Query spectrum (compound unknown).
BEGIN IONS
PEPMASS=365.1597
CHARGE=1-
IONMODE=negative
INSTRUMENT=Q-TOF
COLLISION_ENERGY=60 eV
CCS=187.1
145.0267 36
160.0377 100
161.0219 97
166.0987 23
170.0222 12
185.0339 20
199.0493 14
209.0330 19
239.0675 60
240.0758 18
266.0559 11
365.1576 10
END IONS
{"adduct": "[M-H]-", "neutral_mass": "366.1667", "formula": "C18H21F3N4O", "rdbe": "9", "groups": "amide, secondary amine, benzene ring, piperidine, pyrazole, trifluoromethyl", "smiles": "Cc1cc(NC(=O)C2CCNC(C)C2)n(-c2cccc(C(F)(F)F)c2)n1", "name": "(2S,4S)-2-methyl-N-{3-methyl-1-[3-(trifluoromethyl)phenyl]-1H-pyrazol-5-yl}piperidine-4-carboxamide"}
